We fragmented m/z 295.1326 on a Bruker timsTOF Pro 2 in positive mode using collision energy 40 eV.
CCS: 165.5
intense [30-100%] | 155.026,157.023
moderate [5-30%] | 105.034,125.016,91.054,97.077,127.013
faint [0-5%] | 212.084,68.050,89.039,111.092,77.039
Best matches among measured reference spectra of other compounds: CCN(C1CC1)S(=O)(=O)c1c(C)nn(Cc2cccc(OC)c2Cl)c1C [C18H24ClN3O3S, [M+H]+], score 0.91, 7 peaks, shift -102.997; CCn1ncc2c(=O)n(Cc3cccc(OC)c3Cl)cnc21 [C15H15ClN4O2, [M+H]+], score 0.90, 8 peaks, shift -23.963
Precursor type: [M+H]+
Mass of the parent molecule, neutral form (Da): 294.1247
Possible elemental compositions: C14H19ClN4O (+2.0 ppm), C14H27ClS2 (+3.6 ppm), C14H21F3OS (-4.1 ppm), C13H24Cl2N2O (-4.2 ppm), C11H23ClN4OS (-9.5 ppm); 35 CHNOPSFCl formulas within 10 ppm
Which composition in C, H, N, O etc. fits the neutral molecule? C14H19ClN4O
Top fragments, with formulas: 155.026 C8H8ClO+, 125.016 C7H6Cl+, 105.034 C7H5O+
Which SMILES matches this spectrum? CCN(Cc1cn(C)nn1)Cc1cccc(OC)c1Cl
